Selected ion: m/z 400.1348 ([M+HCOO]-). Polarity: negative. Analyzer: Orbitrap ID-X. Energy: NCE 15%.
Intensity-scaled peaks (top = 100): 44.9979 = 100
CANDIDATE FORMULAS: C16H22FN3O3S (0.0 ppm), C12H21N9S2 (+1.3 ppm), C17H23FNO4P (+4.9 ppm); 33 CHNOPSFCl formulas within 5 ppm
FORMULA: C16H22FN3O3S
PRECURSOR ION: C17H23FN3O5S-
SMILES: O=C(NC1CCC1)N1CCCN(S(=O)(=O)c2ccc(F)cc2)CC1
NAME: N-cyclobutyl-4-(4-fluorobenzenesulfonyl)-1,4-diazepane-1-carboxamide
